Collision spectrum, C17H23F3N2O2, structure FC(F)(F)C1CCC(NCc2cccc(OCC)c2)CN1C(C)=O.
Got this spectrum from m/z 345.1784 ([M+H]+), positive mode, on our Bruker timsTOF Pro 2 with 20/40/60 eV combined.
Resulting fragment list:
#m/e;Rel. Int.
77.0400;9
79.0555;7
91.0554;11
107.0501;27
135.0815;100
152.0689;11
194.0793;2
345.1796;15
